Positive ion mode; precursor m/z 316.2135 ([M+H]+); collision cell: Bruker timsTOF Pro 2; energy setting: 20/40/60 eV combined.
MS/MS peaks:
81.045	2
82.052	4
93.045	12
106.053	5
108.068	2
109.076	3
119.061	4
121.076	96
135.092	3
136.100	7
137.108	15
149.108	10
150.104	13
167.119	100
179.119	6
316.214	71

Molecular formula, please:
C17H25N5O
Translate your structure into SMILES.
CCn1ccnc1C1OCCC1CNC(C)c1nccnc1C
